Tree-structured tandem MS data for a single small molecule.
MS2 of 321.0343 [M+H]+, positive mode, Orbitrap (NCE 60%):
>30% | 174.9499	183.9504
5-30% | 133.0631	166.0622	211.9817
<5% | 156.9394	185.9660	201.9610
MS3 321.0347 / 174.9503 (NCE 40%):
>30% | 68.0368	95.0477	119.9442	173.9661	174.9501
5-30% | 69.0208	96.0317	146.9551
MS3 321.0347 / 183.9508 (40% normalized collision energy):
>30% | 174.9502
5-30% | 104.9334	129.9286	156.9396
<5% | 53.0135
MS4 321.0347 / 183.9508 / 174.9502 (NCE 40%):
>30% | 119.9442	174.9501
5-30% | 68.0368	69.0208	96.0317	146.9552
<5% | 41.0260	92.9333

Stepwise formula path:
C13H14BrN4O+, minus C8H11NO gives C5H3BrN3+
Q: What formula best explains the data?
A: C13H13BrN4O
Q: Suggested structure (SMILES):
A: Cc1cc(OC2CN(c3ncc(Br)cn3)C2)ccn1
